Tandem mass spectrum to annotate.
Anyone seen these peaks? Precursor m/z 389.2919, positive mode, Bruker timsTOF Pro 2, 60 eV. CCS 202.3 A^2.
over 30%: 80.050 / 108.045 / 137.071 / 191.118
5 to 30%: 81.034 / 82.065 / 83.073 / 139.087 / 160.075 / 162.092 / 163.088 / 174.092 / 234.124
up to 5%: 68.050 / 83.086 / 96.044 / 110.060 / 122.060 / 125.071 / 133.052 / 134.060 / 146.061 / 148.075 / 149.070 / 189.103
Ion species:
[M+H]+
Neutral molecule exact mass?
388.2838
Precursor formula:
C22H37N4O2+
Which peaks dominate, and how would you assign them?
137.071 C7H9N2O+; 108.045 C6H6NO+; 80.050 C5H6N+
Determine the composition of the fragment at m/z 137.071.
C7H9N2O+
Lost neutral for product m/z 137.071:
C15H28N2O
Give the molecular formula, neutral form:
C22H36N4O2
Rings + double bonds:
7
What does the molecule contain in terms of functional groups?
tertiary amine; urea; pyridine; piperidine
Molecular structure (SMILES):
CC(C)(C)Oc1cccc(CN2CCC(NC(=O)NC3CCCCC3)CC2)n1
